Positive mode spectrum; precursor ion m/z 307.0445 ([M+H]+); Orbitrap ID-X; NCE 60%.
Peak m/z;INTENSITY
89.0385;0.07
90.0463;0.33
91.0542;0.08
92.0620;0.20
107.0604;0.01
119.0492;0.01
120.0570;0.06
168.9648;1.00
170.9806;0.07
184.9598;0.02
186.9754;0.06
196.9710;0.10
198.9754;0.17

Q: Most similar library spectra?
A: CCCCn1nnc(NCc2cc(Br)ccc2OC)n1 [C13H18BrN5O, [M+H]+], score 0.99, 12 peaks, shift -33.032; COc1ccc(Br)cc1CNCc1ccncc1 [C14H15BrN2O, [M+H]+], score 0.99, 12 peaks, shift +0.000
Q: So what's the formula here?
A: C14H15BrN2O
Q: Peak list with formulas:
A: 198.9754 C8H8BrO+, 186.9754 C7H8BrO+, 170.9806 C7H8Br+, 168.9648 C7H6Br+, 92.0620 C7H8+, 91.0542 C7H7+, 90.0463 C7H6+, 89.0385 C7H5+
Q: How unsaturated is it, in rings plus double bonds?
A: 8
Q: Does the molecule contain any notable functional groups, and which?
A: methoxy, secondary amine, benzene ring, pyridine, aryl bromide
Q: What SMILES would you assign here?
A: COc1ccc(Br)cc1CNCc1ccccn1
Q: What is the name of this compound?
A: 1-(5-bromo-2-methoxyphenyl)-N-(pyridin-2-ylmethyl)methanamine
